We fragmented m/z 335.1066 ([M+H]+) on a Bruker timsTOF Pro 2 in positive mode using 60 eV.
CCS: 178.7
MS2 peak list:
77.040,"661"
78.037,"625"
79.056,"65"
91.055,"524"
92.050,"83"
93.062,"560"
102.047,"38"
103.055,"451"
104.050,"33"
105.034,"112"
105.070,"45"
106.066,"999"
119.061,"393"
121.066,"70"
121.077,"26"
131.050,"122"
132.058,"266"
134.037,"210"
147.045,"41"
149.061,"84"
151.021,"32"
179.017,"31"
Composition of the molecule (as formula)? C16H18N2O4S. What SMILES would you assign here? CCc1ccc(S(=O)(=O)NCCc2ccccn2)cc1C(=O)O.
